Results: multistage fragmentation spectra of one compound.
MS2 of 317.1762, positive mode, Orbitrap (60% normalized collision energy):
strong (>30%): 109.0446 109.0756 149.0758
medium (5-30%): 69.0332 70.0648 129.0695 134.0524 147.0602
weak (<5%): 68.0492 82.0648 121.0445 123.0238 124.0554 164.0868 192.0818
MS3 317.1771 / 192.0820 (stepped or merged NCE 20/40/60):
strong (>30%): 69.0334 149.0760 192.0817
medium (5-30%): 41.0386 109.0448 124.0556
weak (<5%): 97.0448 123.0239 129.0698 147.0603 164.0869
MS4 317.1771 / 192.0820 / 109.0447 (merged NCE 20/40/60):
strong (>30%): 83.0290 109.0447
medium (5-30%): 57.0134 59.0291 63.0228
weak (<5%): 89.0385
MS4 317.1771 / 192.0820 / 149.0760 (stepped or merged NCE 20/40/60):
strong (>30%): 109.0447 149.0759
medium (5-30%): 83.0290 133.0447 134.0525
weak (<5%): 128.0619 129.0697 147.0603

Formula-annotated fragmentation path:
C17H22FN4O+, minus C6H11N3 gives C11H11FNO+, minus C4H5NO gives C7H6F+
C17H22FN4O+, minus C6H11N3 gives C11H11FNO+, minus CHNO gives C10H10F+
adduct: [M+H]+
formula: C17H21FN4O
smiles: Cn1cc(CCNC(=O)N2CCCC2c2ccc(F)cc2)cn1
